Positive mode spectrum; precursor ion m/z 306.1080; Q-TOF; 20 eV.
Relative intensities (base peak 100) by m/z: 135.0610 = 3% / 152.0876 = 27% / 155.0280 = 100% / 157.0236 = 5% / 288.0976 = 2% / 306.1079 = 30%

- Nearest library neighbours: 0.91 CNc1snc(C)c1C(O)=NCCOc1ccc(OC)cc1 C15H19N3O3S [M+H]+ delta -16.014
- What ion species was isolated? [M+H]+
- Candidate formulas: C9H15F4N3O4 (+2.8 ppm), C15H16FN3OS (+3.0 ppm), C7H12F5N7O (-5.3 ppm), C8H13F2N9S (+8.0 ppm); 43 CHNOPSFCl formulas within 10 ppm
- Formula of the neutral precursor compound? C15H16FN3OS
- Exercise: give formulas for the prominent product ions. 155.0280 C6H7N2OS+; 152.0876 C9H11FN+
- Moieties: amide, benzene ring, aryl fluoride
- Molecular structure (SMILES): CNc1snc(C)c1C(=O)NC1CC1c1cccc(F)c1
